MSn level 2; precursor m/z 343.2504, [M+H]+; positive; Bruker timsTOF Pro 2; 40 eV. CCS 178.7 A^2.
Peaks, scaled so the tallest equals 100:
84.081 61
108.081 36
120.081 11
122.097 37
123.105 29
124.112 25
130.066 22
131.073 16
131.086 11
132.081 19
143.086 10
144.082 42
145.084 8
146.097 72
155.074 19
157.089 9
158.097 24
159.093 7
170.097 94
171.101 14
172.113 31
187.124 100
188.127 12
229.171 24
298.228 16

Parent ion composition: C20H31N4O+. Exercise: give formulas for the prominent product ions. 187.124 C12H15N2+, 172.113 C12H14N+, 170.097 C12H12N+, 146.097 C10H12N+, 144.082 C10H10N+, 122.097 C8H12N+, 108.081 C7H10N+, 84.081 C5H10N+. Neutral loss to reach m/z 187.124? C8H16N2O. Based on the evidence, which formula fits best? C20H30N4O. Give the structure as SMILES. CC1CC(Nc2cccc(CN3CCCC3C(N)=O)c2)CN1C1CC1.
